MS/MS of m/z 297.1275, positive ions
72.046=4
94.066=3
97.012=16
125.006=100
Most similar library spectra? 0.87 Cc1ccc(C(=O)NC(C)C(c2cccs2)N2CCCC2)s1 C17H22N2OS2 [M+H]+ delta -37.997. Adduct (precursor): [M+H]+. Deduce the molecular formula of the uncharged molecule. C14H20N2O3S. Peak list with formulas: 125.006 C6H5OS+; 97.012 C5H5S+; 72.046 C3H6NO+. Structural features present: amide, thiophene. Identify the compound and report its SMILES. Cc1ccc(C(=O)NCC2CCC(C(=O)N(C)C)O2)s1. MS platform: Bruker timsTOF Pro 2. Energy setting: 60 eV. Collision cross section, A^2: 168.0.
